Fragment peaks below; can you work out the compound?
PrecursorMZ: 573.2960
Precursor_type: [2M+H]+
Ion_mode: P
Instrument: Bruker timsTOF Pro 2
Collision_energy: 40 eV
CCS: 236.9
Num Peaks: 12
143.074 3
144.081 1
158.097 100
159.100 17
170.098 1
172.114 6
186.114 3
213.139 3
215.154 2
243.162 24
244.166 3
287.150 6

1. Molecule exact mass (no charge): 286.1430
2. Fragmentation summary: 287.150 C15H19N4O2+, 243.162 C14H19N4+, 158.097 C11H12N+
3. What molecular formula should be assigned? C15H18N4O2
4. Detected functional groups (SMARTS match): carboxylic acid; tertiary amine; benzene ring
5. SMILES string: CCN1CCc2c(cccc2-n2nnc(C(=O)O)c2C)C1
6. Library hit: 1-(2-ethyl-1,2,3,4-tetrahydroisoquinolin-5-yl)-5-methyl-1H-1,2,3-triazole-4-carboxylic acid
